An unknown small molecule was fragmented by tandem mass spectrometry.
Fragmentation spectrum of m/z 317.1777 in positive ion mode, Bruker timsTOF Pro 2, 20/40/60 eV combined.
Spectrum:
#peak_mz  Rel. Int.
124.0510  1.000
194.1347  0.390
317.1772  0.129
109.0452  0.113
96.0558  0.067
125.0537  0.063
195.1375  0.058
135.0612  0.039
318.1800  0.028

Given [M+H]+, one obtains M = 317.1777 - 1.0073 = 316.1704 Da.
Accurate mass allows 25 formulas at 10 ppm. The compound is C17H21FN4O (+1.5 ppm, 9 rings plus double bonds).
Fragment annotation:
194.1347 C12H17FN+, loss of C5H5N3O
135.0612 C9H8F+, loss of C8H14N4O
124.0510 C5H6N3O+, loss of C12H16FN
109.0452 C7H6F+, loss of C10H16N4O; fluorobenzyl
96.0558 C4H6N3+, loss of C13H16FNO
Assigned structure c1(CC2CCN(C(=O)Nc3ccnn3C)CC2)cccc(F)c1; molecular formula C17H21FN4O.
